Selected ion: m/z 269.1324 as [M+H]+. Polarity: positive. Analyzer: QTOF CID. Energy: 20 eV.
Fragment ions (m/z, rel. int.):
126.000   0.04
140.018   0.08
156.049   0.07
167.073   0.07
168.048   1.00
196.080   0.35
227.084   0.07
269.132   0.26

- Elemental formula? C13H20N2O2S
- 2D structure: s1c(CNC2(CO)CCC2)cnc1C1CCCO1
